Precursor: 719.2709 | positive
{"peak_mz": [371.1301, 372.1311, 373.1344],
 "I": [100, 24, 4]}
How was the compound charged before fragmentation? [2M+Na]+
Uncharged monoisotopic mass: 348.1398
What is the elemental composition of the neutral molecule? C17H18F2N4O2
MS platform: Bruker timsTOF Pro 2
Collision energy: 60 eV
CCS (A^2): 256.4
